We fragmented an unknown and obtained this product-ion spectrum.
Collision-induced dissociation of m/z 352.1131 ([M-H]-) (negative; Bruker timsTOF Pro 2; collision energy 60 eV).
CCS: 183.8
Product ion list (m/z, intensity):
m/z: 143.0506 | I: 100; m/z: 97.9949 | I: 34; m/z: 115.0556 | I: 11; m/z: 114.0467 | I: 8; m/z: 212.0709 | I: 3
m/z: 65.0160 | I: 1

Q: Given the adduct [M-H]-, what is the neutral mass? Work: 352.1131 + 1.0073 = 353.1204 Da.
Of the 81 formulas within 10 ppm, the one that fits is C19H19N3O2S (+1.6 ppm, RDBE 12).
With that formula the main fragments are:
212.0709 C13H10NO2-, loss of C6H8N2S
143.0506 C10H7O-, loss of C9H11N3OS
115.0556 C9H7-, loss of C10H11N3O2S
114.0467 C9H6-, loss of C10H12N3O2S
97.9949 C3H2N2S-, loss of C16H16NO2
Fragment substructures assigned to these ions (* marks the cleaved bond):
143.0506 *c1cc2ccccc2cc1O
97.9949 *N(*)c1nccs1
Spectrum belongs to 3-[4-(1,3-thiazol-2-yl)-1,4-diazepane-1-carbonyl]naphthalen-2-ol (C19H19N3O2S); structure given as O=C(c1cc2ccccc2cc1O)N1CCCN(c2nccs2)CC1.
